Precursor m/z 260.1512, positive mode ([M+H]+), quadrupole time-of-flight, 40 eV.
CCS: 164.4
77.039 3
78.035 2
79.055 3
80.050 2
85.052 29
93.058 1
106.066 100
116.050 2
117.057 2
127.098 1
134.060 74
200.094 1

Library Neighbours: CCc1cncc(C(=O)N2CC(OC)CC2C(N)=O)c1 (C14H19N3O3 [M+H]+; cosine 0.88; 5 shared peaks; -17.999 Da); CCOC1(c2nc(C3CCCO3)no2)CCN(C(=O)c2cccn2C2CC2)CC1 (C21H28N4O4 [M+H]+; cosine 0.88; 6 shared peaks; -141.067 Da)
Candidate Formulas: C13H17N5O (+2.4 ppm), C11H22N3O2P (-4.0 ppm), C13H25NS2 (+4.2 ppm), C12H22ClN3O (-4.7 ppm), C8H17F4N5 (+7.4 ppm); 8 CHNOPSFCl formulas within 10 ppm
Formula: C13H17N5O
Rdbe: 8
Smiles: CC(C)n1ncnc1NC(=O)CCc1ccncc1
Name: N-[1-(propan-2-yl)-1H-1,2,4-triazol-5-yl]-3-(pyridin-4-yl)propanamide
